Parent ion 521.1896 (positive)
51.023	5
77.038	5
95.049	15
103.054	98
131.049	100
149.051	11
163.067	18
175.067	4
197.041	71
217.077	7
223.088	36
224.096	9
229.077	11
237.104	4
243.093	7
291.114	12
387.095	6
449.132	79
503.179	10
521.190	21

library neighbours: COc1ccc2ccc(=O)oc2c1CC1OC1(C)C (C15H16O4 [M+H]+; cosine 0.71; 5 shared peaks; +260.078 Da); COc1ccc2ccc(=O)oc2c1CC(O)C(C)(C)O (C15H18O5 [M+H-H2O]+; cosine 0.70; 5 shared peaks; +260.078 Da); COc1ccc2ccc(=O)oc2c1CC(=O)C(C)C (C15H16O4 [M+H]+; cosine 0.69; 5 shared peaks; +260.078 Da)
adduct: [M+H]+
formula: C26H27F3N2O6
precursor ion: C26H28F3N2O6+
fragments: 449.132 C22H20F3N2O5+, 223.088 C11H12FN2O2+, 197.041 C10H7F2O2+, 131.049 C9H7O+, 103.054 C8H7+
class: N-alkylindoles
groups: amide; alcohol; benzene ring; indole; aryl fluoride
smiles: CC(C)(CO)c1cc2cc(NC(=O)C3(c4ccc5c(c4)OC(F)(F)O5)CC3)c(F)cc2n1CC(O)CO
name: Tezacaftor
instrument: Orbitrap ID-X, MSn scans merged into one pseudo-MS2
collision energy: merged NCE 20/30/40/60
